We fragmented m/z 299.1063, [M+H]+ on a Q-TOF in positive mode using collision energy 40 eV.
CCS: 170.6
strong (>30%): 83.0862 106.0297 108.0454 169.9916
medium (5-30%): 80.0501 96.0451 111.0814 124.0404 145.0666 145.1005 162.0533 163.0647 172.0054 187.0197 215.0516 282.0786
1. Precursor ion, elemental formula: C13H19N2O4S+
2. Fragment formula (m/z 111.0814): C7H11O+
3. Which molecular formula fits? C13H18N2O4S
4. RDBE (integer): 6
5. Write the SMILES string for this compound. C=C(C)CC(C)C(=O)Nc1ccc(O)c(S(N)(=O)=O)c1
